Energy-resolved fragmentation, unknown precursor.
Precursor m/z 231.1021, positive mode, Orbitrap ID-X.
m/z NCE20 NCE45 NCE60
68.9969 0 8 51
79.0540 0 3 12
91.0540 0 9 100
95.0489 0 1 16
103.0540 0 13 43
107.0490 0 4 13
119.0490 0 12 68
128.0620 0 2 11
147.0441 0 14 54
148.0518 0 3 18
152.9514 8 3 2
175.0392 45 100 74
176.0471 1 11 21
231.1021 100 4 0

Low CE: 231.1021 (C14H15O3+) most intense. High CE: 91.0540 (C7H7+) most intense.
ADDUCT: [M+H]+
FRAGMENTS: 176.0471 C10H8O3+, 175.0392 C10H7O3+, 148.0518 C9H8O2+, 147.0441 C9H7O2+, 119.0490 C8H7O+, 103.0540 C8H7+, 91.0540 C7H7+
FORMULA: C14H14O3
CLASS: Hydroxycoumarins
NP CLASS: Shikimates and Phenylpropanoids / Coumarins / Simple coumarins
SMILES: CC(C)=CCc1cc2ccc(=O)oc2cc1O
NAME: Demethylsuberosin
